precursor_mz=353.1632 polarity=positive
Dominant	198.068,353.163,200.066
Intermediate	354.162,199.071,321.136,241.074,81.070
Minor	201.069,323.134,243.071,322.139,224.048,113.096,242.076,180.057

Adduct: [M+H]+
Formula: C18H25ClN2O3
Name: 2-(4-chlorophenyl)-N-(4-methoxycyclohexyl)morpholine-4-carboxamide
Smiles: COC1CCC(NC(=O)N2CCOC(c3ccc(Cl)cc3)C2)CC1
Instrument: Bruker timsTOF Pro 2
Collision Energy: 20 eV
Ccs: 190.6
